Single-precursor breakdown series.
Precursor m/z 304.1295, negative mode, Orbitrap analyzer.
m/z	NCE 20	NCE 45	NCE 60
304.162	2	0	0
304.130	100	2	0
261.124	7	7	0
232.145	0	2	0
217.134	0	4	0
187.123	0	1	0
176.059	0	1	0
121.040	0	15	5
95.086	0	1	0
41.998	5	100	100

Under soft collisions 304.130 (C15H18N3O4-) leads; under hard collisions 41.998 (CNO-) leads.
1. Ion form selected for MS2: [M-H]-
2. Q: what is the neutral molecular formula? C15H19N3O4
3. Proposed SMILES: NC(=O)c1ccc(C(=O)N2CCC(CCC(=O)O)CC2)nc1
